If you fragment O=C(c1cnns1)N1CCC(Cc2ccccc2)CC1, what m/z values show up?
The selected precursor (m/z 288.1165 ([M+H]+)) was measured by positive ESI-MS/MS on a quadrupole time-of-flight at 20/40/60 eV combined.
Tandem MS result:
- 30-100%: 202.123 91.055
- 5-30%: 174.128 157.102 131.086 129.070 117.071 115.055
- 0-5%: 288.117 260.111 232.116 159.117 105.070 82.066
CCS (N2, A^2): 172.7
